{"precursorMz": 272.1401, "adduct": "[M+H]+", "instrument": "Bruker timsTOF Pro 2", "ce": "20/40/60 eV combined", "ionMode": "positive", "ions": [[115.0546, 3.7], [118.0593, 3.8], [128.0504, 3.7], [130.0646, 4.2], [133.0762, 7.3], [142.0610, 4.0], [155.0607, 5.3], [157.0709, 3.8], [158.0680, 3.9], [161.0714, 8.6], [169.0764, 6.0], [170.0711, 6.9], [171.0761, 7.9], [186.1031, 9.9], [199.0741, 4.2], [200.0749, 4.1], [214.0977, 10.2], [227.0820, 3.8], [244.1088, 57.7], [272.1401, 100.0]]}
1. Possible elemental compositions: C15H17N3O2 (+2.8 ppm), C13H22NO3P (-3.3 ppm), C7H21N5O4S (+5.2 ppm); 18 CHNOPSFCl formulas within 10 ppm
2. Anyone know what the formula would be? C15H17N3O2
3. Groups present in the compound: benzene ring; pyrazole
4. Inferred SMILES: Cn1[nH]c(C2CCC2)c(-c2ccc3c(c2)OCO3)c1=N
